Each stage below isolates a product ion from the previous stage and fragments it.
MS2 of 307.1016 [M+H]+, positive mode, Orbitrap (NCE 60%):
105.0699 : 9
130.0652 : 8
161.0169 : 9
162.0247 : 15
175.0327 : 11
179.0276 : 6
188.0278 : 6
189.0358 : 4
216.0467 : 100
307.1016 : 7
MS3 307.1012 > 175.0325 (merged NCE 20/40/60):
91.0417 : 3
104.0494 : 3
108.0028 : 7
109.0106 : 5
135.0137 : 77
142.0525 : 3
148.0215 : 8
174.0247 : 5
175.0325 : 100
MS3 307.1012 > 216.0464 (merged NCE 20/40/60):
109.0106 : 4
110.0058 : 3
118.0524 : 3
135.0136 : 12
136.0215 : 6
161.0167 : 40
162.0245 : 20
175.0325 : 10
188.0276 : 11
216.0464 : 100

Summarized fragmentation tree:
C17H15N4S+ -(C7H7)-> C10H8N4S+
Molecular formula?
C17H14N4S
Structural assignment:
c1ccc(CCc2nc3nccc(-c4ccsc4)n3n2)cc1
Compound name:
EiM08-30574
